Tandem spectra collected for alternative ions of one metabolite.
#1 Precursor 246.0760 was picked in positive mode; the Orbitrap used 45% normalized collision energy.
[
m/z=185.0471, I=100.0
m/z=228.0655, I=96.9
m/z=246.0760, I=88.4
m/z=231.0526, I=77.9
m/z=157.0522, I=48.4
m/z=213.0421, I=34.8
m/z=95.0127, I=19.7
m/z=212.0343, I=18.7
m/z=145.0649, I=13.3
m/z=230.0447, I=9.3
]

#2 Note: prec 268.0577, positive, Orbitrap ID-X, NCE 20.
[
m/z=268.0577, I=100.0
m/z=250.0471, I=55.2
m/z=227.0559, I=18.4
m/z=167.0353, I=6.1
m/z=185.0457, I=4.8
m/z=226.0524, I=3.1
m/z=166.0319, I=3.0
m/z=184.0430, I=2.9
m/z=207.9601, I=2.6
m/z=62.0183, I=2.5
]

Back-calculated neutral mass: 245.0687 from 246.0760 as [M+H]+; 245.0685 from 268.0577 as [M+Na]+.
{"formula": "C13H11NO4", "fragments": "from the [M+H]+ precursor, 231.0526 C12H9NO4+; 228.0655 C13H10NO3+; 213.0421 C12H7NO3+; 185.0471 C11H7NO2+; 157.0522 C10H7NO+", "smiles": "COc1ccccc1-c1ccc(C(=O)O)c(=O)[nH]1", "name": "6-(2-methoxyphenyl)-2-oxo-1,2-dihydropyridine-3-carboxylic acid"}
